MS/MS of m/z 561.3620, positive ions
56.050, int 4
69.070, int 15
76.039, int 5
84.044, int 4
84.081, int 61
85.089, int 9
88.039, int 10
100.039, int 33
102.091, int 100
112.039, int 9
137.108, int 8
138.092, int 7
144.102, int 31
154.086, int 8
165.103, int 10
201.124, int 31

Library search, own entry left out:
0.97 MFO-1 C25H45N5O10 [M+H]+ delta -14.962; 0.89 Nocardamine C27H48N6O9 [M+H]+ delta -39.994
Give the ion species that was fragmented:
[M+H]+
Enter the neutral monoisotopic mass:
560.3534
Formula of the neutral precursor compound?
C25H48N6O8
Predicted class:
Carboxylic acid derivatives
Where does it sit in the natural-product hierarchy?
Fatty acids / Fatty amides
SMILES:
CC(=O)N(O)CCCCCNC(=O)CCC(=O)N(O)CCCCCNC(=O)CCC(=O)N(O)CCCCCN
Common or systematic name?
deferoxamine
source_family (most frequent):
Streptomycetaceae
MS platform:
Orbitrap ID-X
Which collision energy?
60% (normalized)
